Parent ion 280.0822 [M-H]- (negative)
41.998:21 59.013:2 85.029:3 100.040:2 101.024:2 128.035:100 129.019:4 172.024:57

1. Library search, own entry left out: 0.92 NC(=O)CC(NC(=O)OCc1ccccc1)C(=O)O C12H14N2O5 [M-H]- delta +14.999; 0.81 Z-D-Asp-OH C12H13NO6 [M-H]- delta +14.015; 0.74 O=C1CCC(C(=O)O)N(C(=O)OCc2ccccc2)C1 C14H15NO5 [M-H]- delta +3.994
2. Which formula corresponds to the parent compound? C13H15NO6
3. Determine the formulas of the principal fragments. 172.024 C6H6NO5-, 128.035 C5H6NO3-, 41.998 CNO-
4. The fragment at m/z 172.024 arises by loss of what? C7H8O
5. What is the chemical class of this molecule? Amino acids, peptides, and analogues
6. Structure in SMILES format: C(CC(NC(=O)OCc1ccccc1)C(=O)O)C(=O)O
7. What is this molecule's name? N-[(Benzyloxy)carbonyl]glutamic acid
8. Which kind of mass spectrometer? Orbitrap ID-X, MSn scans merged into one pseudo-MS2
9. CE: merged NCE 15/20/40/60
